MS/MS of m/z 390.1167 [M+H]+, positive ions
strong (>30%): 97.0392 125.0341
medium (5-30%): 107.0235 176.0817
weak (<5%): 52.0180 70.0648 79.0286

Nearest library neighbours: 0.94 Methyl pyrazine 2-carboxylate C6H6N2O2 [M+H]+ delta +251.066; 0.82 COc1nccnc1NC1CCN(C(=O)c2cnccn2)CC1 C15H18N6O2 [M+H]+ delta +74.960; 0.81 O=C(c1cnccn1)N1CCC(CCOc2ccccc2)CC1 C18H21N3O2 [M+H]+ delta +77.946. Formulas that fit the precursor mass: C12H21F6NO4S (-0.3 ppm), C18H14F3N5O2 (-1.4 ppm), C13H20FN7O2S2 (-2.5 ppm); 73 CHNOPSFCl formulas within 5 ppm. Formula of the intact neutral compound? C18H14F3N5O2. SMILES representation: FC(F)(F)c1cccc(-c2noc(C3CCCN3C(=O)c3cnccn3)n2)c1. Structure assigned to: 2-(2-{3-[3-(TRIFLUOROMETHYL)PHENYL]-1,2,4-OXADIAZOL-5-YL}PYRROLIDINE-1-CARBONYL)PYRAZINE. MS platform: Orbitrap ID-X. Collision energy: 60% (normalized).
